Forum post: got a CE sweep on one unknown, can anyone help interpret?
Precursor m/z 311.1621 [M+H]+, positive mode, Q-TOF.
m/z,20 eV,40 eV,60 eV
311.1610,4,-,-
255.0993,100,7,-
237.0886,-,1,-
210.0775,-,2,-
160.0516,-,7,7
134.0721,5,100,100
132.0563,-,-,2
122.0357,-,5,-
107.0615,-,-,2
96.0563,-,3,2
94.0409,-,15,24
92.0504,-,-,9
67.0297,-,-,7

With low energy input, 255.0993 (C12H11N6O+) is the prominent product ion; with high energy input, 134.0721 (C7H8N3+) is.
{"formula": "C16H18N6O", "smiles": "CC(C)(C)n1c(NC(=O)c2nccnc2N)nc2ccccc21"}
